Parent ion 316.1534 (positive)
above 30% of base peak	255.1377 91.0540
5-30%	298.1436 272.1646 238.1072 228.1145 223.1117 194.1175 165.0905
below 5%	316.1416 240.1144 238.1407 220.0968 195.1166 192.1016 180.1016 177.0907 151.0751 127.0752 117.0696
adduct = [M+H]+
candidate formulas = C10H25N3O6S (-0.9 ppm), C8H23Cl2N9 (+2.5 ppm), C18H21NO4 (-3.0 ppm), C12H26ClNO6 (+4.0 ppm); 17 CHNOPSFCl formulas within 5 ppm
formula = C18H21NO4
smiles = COc1ccc(CCNC(=O)OCc2ccccc2)cc1OC
instrument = Orbitrap ID-X
collision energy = 15% (normalized)
